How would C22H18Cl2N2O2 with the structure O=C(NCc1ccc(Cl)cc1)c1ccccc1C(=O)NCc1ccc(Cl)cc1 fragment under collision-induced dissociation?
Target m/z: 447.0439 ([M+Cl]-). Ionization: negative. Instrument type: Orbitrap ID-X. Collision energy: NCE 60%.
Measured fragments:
strong, >30%: [145.0157; 244.0507; 166.0052]
medium, 5-30%: [288.0428; 120.0449; 270.0324]
